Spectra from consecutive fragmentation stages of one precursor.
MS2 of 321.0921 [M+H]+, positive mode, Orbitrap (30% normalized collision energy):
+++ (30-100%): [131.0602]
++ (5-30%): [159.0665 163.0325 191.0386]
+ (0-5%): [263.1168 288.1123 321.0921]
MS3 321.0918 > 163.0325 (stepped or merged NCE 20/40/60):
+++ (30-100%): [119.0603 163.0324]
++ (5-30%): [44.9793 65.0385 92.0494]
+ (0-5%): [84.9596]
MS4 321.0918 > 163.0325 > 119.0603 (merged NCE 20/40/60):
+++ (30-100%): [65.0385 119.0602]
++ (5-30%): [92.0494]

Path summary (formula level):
C16H13N6S+ -(C8H6N4)-> C8H7N2S+ -(CS)-> C7H7N2+
What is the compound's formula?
C16H12N6S
Structure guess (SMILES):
c1ccc2[nH]c(CSc3n[nH]c4nc5ccccc5n34)nc2c1
